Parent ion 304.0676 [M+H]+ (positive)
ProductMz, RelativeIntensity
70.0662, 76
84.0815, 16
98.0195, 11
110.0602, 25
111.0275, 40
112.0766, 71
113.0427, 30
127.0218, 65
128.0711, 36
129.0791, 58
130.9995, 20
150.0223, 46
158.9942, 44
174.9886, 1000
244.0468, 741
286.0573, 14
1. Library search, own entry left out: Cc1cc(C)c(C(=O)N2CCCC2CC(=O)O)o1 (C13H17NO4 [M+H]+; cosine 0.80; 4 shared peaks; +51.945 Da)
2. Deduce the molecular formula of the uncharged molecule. C12H17NO4S2
3. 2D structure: Cc1cc(C)c(S(=O)(=O)N(CCC(=O)O)C2CC2)s1
4. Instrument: Bruker timsTOF Pro 2
5. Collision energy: 20 eV
6. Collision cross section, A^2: 158.5
